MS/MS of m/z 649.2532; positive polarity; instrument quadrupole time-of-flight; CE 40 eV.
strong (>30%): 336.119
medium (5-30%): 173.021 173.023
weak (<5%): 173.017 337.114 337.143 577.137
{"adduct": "[2M+Na]+", "formula": "C18H19NO4", "fragments": "336.119 C18H19NNaO4+; 173.023 C10H5O3+; 173.021 C8H6NaO3+", "smiles": "COc1ccc(C2(NC(=O)c3ccc(OC)cc3O)CC2)cc1"}
